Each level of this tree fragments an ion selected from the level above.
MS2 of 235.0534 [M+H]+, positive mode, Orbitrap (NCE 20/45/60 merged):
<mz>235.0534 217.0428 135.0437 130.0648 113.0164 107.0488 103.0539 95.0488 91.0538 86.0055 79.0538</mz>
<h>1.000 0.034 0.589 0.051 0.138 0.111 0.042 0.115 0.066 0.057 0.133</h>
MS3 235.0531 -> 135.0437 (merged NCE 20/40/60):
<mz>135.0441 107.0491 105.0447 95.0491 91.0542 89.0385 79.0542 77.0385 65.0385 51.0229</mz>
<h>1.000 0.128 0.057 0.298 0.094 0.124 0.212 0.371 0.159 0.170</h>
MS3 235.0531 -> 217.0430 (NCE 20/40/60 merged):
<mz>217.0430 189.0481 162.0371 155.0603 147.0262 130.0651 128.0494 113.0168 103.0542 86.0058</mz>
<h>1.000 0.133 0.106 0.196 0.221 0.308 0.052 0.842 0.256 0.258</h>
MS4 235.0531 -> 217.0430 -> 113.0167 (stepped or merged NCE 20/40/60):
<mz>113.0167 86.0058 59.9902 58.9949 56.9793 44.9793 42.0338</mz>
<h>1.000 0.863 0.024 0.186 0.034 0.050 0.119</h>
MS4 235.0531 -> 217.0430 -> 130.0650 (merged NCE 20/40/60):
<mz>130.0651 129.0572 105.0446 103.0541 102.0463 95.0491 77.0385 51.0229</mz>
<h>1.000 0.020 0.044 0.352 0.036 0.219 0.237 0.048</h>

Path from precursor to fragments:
C11H11N2O2S+ -(C3H4N2S)-> C8H7O2+
C11H11N2O2S+ -(H2O)-> C11H9N2OS+ -(C7H4O)-> C4H5N2S+
Candidate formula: C11H10N2O2S. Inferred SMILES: s1c(Cc2cccc(C(=O)O)c2)cnc1N. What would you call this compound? 3-[(2-amino-1,3-thiazol-5-yl)methyl]benzoic acid.
